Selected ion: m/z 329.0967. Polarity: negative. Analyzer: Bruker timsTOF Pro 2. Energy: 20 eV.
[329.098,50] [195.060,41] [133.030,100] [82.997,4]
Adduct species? [M-H]-. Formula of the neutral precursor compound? C17H18N2O3S. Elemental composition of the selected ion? C17H17N2O3S-. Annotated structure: O=C(Cc1ccccc1O)N1CCN(C(=O)c2ccsc2)CC1.
